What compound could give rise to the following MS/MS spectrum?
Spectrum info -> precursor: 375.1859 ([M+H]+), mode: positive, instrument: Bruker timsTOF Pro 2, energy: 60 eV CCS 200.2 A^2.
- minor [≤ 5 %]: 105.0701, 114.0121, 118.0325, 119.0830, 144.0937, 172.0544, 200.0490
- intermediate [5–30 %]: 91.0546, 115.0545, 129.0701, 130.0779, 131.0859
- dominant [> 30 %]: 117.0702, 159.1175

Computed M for [M+H]+: 375.1859 - 1.0073 = 374.1786
10 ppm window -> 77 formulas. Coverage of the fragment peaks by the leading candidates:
C16H27FN4O3S -0.4 ppm, 99%
C12H26N10S2 +0.8 ppm, 98%
C19H26N4O2S +2.6 ppm, 99%
Candidate C19H26N4O2S preferred (+2.6 ppm, RDBE 9); candidates such as C16H27FN4O3S achieve the same coverage only with more heteroatom kinds.
Peak-by-peak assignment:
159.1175 C12H15+, loss of C7H12N4O2S
131.0859 C10H11+, loss of C9H16N4O2S
130.0779 C10H10+, loss of C9H17N4O2S
129.0701 C10H9+, loss of C9H18N4O2S
117.0702 C9H9+, loss of C10H18N4O2S
115.0545 C9H7+, loss of C10H20N4O2S
91.0546 C7H7+, loss of C12H20N4O2S; benzyl/tropylium
Our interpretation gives 2-{[4-(2-methoxyethyl)-4H-1,2,4-triazol-3-yl]sulfanyl}-N-[1-(5,6,7,8-tetrahydronaphthalen-2-yl)ethyl]acetamide (C19H26N4O2S): COCCn1cnnc1SCC(=O)NC(C)c1ccc2c(c1)CCCC2
